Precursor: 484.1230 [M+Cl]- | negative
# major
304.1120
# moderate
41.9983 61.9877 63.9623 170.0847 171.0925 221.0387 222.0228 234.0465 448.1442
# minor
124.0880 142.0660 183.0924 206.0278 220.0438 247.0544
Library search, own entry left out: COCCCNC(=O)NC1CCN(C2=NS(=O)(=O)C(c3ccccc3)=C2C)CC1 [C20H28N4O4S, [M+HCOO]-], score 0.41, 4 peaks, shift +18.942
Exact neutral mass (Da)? 449.1522
Formula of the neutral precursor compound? C23H23N5O3S
Interpreted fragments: 448.1442 C23H22N5O3S-; 304.1120 C15H18N3O2S-; 221.0387 C10H9N2O2S-
Functional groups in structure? nitrile; sulfonamide; urea; benzene ring
Compound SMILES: CC1=C(c2ccccc2)S(=O)(=O)N=C1N1CCCN(C(=O)Nc2cccc(C#N)c2)CC1
Which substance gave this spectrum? N-(3-CYANOPHENYL)-4-(4-METHYL-1,1-DIOXIDO-5-PHENYL-3-ISOTHIAZOLYL)-1,4-DIAZEPANE-1-CARBOXAMIDE
Instrument: Orbitrap ID-X, MSn scans merged into one pseudo-MS2
Which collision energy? stepped or merged NCE 15/20/40/60
